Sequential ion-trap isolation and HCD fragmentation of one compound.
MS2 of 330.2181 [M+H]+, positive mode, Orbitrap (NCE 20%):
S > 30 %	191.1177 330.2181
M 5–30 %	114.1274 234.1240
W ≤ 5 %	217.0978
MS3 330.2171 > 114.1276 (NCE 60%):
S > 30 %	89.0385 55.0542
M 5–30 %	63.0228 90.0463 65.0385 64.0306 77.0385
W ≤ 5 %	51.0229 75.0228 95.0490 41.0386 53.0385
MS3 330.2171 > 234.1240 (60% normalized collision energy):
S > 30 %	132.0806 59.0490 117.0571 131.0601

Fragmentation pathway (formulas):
C19H28N3O2+ -(C12H12N2O2)-> C7H16N+
C19H28N3O2+ -(C7H12)-> C12H16N3O2+
MolecularFormula:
C19H27N3O2
Structure, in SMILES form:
COCCn1cc(NC(=O)NC2CCCCC2C)c2ccccc21
